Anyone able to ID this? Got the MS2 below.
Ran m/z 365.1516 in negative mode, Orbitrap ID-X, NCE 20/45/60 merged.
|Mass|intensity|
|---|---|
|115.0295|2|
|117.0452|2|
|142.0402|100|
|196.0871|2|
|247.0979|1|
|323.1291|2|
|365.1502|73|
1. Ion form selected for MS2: [M-H]-
2. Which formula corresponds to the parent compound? C22H18N6
3. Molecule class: Benzenoids > Benzene and substituted derivatives > Benzonitriles
4. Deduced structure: Cc1cc(C=CC#N)cc(C)c1Nc1ccnc(Nc2ccc(C#N)cc2)n1
5. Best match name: Rilpivirine
